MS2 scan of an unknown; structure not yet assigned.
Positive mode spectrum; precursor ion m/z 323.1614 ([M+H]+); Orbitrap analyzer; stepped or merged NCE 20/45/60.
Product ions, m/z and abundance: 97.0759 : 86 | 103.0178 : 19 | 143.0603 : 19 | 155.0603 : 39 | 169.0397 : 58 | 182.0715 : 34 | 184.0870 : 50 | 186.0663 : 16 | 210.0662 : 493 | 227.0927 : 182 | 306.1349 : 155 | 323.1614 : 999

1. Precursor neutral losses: H3N (ammonia) to 306.1349
2. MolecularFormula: C17H18N6O
3. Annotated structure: Cc1cc(Nc2ccc(C(N)=O)cc2)nc(-n2nc(C)cc2C)n1
